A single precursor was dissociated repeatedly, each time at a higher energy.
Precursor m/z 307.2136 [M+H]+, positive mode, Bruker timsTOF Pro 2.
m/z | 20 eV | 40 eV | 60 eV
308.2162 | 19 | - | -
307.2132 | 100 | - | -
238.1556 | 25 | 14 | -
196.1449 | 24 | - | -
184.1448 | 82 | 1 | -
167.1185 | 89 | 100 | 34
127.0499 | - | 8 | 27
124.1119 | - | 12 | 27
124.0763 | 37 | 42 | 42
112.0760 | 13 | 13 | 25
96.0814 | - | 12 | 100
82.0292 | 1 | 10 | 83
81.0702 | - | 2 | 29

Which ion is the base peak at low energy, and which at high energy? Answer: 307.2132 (C16H27N4O2+) and 96.0814 (C6H10N+), respectively.
1. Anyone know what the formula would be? C16H26N4O2
2. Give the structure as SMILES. CCCc1ncc(CNC(=O)N2CCC3(CCN(C)C3)C2)o1
